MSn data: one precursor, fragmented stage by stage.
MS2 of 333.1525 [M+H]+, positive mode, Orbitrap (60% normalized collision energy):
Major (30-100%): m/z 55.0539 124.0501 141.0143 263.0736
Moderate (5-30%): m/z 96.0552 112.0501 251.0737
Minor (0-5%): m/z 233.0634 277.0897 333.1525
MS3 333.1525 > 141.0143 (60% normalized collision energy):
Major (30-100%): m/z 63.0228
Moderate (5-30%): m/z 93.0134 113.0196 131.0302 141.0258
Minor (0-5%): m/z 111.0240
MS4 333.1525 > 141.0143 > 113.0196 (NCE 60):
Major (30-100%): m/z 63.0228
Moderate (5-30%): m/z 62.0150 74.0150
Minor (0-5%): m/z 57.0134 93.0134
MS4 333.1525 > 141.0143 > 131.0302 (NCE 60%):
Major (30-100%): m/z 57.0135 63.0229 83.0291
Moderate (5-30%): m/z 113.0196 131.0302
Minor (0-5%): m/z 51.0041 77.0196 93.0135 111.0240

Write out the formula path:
C17H19F2N4O+ -(C10H16N4)-> C7H3F2O+ -(CO)-> C6H3F2+
Q: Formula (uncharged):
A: C17H18F2N4O
Q: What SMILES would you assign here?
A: O=C(Nc1cnc(N2CCCCCC2)nc1)c1cc(F)ccc1F
Q: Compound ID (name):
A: N-[2-(AZEPAN-1-YL)PYRIMIDIN-5-YL]-2,5-DIFLUOROBENZAMIDE
